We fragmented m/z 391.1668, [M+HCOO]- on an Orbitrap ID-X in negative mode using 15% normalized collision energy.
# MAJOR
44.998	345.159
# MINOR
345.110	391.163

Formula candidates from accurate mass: C9H21F3N8O3 (-0.8 ppm), C22H22N2O2 (+1.4 ppm), C14H26N4O4S (+3.2 ppm); 28 CHNOPSFCl formulas within 5 ppm. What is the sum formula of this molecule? C22H22N2O2. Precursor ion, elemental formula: C23H23N2O4-. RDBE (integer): 13. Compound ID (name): PLpro inhibitor. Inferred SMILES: CC(=O)Nc1ccc(C)c(C(=O)NC(C)c2cccc3ccccc23)c1.
